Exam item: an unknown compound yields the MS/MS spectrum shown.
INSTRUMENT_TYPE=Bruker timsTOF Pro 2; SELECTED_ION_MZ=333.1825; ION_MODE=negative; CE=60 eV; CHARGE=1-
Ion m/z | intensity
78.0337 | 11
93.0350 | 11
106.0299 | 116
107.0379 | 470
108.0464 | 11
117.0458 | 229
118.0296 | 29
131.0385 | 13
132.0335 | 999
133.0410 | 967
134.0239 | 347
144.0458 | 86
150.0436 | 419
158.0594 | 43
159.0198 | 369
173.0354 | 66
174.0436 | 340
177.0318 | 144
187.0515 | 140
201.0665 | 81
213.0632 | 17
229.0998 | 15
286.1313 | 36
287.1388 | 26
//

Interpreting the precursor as [M-H]- gives M = 333.1825 + 1.0073, i.e. 334.1898 Da.
The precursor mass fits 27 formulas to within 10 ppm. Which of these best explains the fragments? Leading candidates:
C18H26N2O4 +1.6 ppm, 100%
C16H23FN6O -5.9 ppm, 91%
C14H22N8O2 +9.6 ppm, 97%
Result: C18H26N2O4 explains the most MS/MS signal at +1.6 ppm, RDBE 7.
Main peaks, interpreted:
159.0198 C8H3N2O2-, loss of C10H22O2
150.0436 C7H6N2O2-, loss of C11H19O2
133.0410 C7H5N2O-, loss of C11H20O3
132.0335 C7H4N2O-, loss of C11H21O3
107.0379 C6H5NO-, loss of C12H20NO3
Rough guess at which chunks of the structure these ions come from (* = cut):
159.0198 *C(=O)Nc1ccc(*)cc1C(N)=O
150.0436 *Nc1ccc(O*)cc1C(N)=O
133.0410 *Nc1ccc(*)cc1C(N)=O
132.0335 *Nc1ccc(*)cc1C(N)=O
These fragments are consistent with 5-ethoxy-2-[4-(oxan-4-yl)butanamido]benzamide, C18H26N2O4 (CCOc1ccc(NC(=O)CCCC2CCOCC2)c(C(N)=O)c1).
